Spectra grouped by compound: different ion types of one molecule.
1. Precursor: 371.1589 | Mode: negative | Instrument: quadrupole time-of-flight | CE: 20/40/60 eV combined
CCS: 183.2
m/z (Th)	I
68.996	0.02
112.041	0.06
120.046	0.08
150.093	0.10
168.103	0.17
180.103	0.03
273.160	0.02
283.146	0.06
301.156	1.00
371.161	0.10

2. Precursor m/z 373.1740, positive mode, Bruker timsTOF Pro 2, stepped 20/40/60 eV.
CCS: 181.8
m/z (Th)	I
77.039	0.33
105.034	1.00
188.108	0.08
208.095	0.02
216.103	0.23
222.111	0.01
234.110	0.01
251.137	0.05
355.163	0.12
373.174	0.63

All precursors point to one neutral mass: 372.1662 from 371.1589 as [M-H]-, 372.1667 from 373.1740 as [M+H]+.
formula: C18H23F3N2O3
fragments: from the [M-H]- precursor, 301.156 C17H21N2O3-, 168.103 C9H14NO2-, 150.093 C9H12NO-, 120.046 C7H6NO-, 112.041 C5H6NO2-
smiles: CCC(NC(=O)C1CCCN(C(=O)c2ccccc2)C1)C(O)C(F)(F)F
name: 1-benzoyl-N-(1,1,1-trifluoro-2-hydroxypentan-3-yl)piperidine-3-carboxamide
